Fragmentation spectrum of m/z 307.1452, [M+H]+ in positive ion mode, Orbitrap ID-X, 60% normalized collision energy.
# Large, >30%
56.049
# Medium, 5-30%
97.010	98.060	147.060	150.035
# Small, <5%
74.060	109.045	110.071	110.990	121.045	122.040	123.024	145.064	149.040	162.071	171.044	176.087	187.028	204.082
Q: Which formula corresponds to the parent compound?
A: C16H19FN2O3
Q: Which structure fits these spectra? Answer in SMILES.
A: CC1=C(C(=O)OC(C)C)C(c2ccccc2F)NC(=O)N1C
